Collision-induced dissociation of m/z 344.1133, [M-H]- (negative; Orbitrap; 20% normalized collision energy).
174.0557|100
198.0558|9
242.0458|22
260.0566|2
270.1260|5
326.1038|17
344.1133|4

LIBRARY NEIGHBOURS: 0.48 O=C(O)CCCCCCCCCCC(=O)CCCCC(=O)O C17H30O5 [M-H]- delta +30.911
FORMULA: C18H19NO6
NEUTRAL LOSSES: H2O (water) to 326.1038
SMILES: CC1=C(C(=O)OCC2CCCO2)C2(O)C(=O)c3ccccc3C2(O)N1
